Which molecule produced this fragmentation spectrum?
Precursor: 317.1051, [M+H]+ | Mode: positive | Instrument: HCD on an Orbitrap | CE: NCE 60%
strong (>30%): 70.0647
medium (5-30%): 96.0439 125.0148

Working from [M+H]+: M = 317.1051 - 1.0073 = 316.0978 Da.
Within 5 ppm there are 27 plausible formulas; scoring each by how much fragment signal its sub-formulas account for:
C17H17ClN2O2 -0.1 ppm, 100%
C16H17N2O3P +0.5 ppm, 100%
C12H14F2N4O4 -1.5 ppm, 100%
C15H13FN4O3 +2.1 ppm, 100%
Tie-break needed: C17H17ClN2O2 = C16H17N2O3P on fragment coverage. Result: C17H17ClN2O2 (-0.1 ppm, RDBE 10).
Taking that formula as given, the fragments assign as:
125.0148 C7H6Cl+, loss of C10H12N2O2; chlorobenzyl
96.0439 C5H6NO+, loss of C12H12ClNO
70.0647 C4H8N+, loss of C13H10ClNO2; pyrrolinium (proline/pyrrolidine immonium)
Best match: n1ccccc1OC1CCN(C(=O)Cc2ccc(Cl)cc2)C1 [C17H17ClN2O2]
